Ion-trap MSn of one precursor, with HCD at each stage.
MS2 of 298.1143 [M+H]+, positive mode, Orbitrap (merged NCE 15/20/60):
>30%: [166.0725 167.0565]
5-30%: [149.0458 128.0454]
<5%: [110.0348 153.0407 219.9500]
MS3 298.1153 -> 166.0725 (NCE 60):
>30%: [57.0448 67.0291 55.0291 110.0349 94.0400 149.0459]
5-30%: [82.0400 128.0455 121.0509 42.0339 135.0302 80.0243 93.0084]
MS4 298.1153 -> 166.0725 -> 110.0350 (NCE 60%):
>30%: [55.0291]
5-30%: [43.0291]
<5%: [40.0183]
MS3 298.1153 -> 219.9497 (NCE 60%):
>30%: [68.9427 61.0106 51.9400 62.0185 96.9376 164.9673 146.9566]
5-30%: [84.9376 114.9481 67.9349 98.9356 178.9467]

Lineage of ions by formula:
C11H16N5O5+ -(C5H8O4)-> C6H8N5O+ -(C2H4N2)-> C4H4N3O+
Q: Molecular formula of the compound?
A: C11H15N5O5
Q: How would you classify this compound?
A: Purine nucleosides
Q: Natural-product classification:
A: Carbohydrates / Nucleosides
Q: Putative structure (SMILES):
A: CNc1nc(=O)c2ncn(C3OC(CO)C(O)C3O)c2[nH]1
Q: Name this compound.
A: N2-methyl-guanosine
Q: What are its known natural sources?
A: Lactobacillus acidophilus
